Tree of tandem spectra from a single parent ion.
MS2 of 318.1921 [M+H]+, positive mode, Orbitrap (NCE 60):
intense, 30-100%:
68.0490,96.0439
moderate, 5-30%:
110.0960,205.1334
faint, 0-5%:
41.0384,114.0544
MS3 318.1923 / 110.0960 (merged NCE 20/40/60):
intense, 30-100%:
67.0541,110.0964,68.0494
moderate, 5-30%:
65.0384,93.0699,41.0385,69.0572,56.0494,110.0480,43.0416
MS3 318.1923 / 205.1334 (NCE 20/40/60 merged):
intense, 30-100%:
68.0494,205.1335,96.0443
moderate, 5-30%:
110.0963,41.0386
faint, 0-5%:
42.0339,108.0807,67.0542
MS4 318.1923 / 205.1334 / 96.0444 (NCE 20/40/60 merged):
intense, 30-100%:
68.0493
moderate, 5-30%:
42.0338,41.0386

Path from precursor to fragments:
C16H24N5O2+, minus C9H12N4O2 gives C7H12N+
C16H24N5O2+, minus C4H7N3O gives C12H17N2O+, minus C7H11N gives C5H6NO+
Q: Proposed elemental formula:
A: C16H23N5O2
Q: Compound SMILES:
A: C1(n2cc(COC)nn2)CC2CCC(C1)N2Cc1coc(C)n1
